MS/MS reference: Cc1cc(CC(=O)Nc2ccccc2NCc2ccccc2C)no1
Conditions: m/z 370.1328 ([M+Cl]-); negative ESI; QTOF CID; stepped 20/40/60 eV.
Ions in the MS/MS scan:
81.0203 7
82.0285 9 C4H4NO-
96.0572 7
98.0600 3 C5H8NO-
122.0255 6 C6H4NO2-
133.0624 7
145.0438 6
187.0872 5 C11H11N2O-
188.0836 4 C10H10N3O-
229.0839 9 C12H11N3O2-
237.1033 31 C15H13N2O-
237.1128 4
292.1429 10 C18H18N3O-
292.1523 6
334.1575 100 C20H20N3O2-
CCS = 194.2
